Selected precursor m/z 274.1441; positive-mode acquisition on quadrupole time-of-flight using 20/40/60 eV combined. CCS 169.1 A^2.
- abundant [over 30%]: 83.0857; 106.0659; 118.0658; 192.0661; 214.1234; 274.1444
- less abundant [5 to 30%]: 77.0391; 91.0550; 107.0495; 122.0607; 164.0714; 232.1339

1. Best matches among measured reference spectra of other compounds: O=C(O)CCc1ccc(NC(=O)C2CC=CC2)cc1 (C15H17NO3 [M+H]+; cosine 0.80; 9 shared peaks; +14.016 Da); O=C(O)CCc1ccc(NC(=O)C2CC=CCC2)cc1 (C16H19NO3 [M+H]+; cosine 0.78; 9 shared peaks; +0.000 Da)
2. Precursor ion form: [M+H]+
3. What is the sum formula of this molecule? C16H19NO3
4. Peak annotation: 214.1234 C14H16NO+, 192.0661 C10H10NO3+, 118.0658 C8H8N+, 106.0659 C7H8N+, 83.0857 C6H11+
5. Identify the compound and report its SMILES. C(CC(=O)O)c1ccc(NC(=O)CC2C=CCC2)cc1
